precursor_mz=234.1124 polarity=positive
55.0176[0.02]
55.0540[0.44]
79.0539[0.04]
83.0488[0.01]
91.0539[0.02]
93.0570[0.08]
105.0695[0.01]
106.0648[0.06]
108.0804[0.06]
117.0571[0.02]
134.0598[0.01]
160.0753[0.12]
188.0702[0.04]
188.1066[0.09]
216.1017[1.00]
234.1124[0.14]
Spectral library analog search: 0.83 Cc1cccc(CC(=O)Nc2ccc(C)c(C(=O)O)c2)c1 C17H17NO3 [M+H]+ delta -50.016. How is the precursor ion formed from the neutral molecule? [M+H]+. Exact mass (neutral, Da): 233.1052. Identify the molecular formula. C13H15NO3. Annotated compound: 5-(Cyclobutanecarboxamido)-2-methylbenzoic acid. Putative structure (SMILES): Cc1ccc(NC(=O)C2CCC2)cc1C(=O)O. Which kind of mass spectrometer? Orbitrap ID-X. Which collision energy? merged NCE 20/30/60.
